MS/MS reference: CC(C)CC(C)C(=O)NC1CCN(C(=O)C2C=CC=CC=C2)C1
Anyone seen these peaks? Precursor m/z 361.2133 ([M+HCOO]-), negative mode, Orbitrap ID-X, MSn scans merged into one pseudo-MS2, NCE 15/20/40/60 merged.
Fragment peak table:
[
[44.998,100];
[197.166,10];
[315.208,9];
[160.063,9];
[108.057,2]
]
